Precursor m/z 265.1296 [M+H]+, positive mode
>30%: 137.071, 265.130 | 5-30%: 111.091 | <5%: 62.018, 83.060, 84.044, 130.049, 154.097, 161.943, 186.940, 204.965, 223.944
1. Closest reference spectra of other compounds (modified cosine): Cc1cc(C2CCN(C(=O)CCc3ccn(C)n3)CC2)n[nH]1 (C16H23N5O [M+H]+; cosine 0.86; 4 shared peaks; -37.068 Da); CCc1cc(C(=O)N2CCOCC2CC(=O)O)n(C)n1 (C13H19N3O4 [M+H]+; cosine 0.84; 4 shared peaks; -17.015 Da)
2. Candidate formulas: C12H16N4O3 (+0.3 ppm), C10H18F2N4S (+1.1 ppm), C12H24O2S2 (+2.1 ppm), C9H17FN4O4 (-4.0 ppm); 5 CHNOPSFCl formulas within 5 ppm
3. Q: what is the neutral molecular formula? C12H16N4O3
4. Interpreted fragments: 137.071 C7H9N2O+, 111.091 C6H11N2+
5. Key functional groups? amide, imide, pyrazole
6. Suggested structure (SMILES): Cc1nn(C)c(C)c1C(=O)NC1CCC(=O)NC1=O
7. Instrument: Orbitrap ID-X
8. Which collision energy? NCE 20%
